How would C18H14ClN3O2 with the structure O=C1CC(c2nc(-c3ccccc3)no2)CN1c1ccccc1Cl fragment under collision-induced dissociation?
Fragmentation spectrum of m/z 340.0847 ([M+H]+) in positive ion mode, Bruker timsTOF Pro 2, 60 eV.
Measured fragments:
(75.023 | 7),(77.039 | 61),(103.054 | 4),(104.050 | 10),(105.057 | 8),(111.000 | 49),(117.058 | 10),(119.060 | 4),(126.011 | 4),(130.066 | 100),(138.011 | 62),(140.027 | 95),(141.007 | 4),(159.069 | 5),(164.025 | 4),(166.005 | 4),(166.042 | 7),(194.037 | 8)
